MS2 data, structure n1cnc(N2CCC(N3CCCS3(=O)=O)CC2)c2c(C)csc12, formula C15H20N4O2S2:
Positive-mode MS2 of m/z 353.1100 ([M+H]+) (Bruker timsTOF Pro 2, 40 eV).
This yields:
Mass	int	Ion
178.0442	0.11	C8H8N3S+
191.0519	0.04
192.0591	0.04	C9H10N3S+
204.0599	0.02	C10H10N3S+
232.0910	0.08	C12H14N3S+
233.0966	0.04
261.1176	1.00	C13H17N4S+
353.1106	0.26	C15H21N4O2S2+
CCS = 177.0
